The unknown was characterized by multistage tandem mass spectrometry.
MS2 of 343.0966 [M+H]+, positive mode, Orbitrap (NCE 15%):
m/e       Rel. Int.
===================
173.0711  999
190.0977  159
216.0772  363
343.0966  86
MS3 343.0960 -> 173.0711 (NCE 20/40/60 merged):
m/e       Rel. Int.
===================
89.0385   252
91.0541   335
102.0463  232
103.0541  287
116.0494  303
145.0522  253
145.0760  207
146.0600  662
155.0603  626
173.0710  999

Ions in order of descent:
C17H16ClN4O2+ -(C7H7ClN2O)-> C10H9N2O+
1. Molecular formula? C17H15ClN4O2
2. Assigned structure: Cn1nc(CNC(=O)Nc2ccccc2Cl)c2ccccc2c1=O
